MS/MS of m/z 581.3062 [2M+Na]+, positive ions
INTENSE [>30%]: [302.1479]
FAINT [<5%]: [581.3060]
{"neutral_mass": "279.1583", "formula": "C14H21N3O3", "fragments": "302.1479 C14H21N3NaO3+", "instrument": "Bruker timsTOF Pro 2", "collision_energy": "20/40/60 eV combined", "ccs": "244.8"}
